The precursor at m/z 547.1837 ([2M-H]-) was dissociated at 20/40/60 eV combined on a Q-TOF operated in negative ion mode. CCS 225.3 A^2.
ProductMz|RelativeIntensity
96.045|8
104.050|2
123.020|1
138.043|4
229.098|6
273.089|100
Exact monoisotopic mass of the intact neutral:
274.0954
Neutral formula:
C14H14N2O4
Structural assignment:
Cc1noc(C)c1C(=O)NCc1cccc(C(=O)O)c1
